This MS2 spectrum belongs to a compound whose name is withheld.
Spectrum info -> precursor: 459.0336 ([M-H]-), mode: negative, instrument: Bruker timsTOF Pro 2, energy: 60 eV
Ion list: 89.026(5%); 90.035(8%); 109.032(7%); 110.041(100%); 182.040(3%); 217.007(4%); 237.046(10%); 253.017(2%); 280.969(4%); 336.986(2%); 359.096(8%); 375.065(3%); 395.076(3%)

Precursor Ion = C19H18Cl2FN2O4S-
Formula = C19H19Cl2FN2O4S
Rdbe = 10
Smiles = CC1CN(C(=O)c2cc(S(=O)(=O)Nc3ccccc3F)c(Cl)cc2Cl)CC(C)O1
Name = 2,4-dichloro-5-(2,6-dimethylmorpholine-4-carbonyl)-N-(2-fluorophenyl)benzene-1-sulfonamide
